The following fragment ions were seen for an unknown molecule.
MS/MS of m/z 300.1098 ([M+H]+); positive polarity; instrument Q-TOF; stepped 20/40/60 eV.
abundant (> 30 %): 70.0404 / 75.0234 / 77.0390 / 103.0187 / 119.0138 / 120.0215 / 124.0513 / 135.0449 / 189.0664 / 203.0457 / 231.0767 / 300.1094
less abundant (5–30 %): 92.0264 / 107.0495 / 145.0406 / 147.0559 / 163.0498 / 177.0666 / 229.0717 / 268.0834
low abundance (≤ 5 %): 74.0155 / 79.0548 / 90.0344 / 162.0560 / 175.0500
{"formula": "C14H13N5O3", "smiles": "COC(=O)c1ccc(-c2noc(CCn3cncn3)n2)cc1"}
